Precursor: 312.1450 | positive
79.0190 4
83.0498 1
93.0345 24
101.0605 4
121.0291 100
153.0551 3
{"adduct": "[M+H]+", "formula": "C15H21NO6", "smiles": "COC(=O)c1cc(CN(C)C(=O)C2(CO)CCCO2)oc1C", "instrument": "Bruker timsTOF Pro 2", "collision_energy": "60 eV", "ccs": "174.2"}
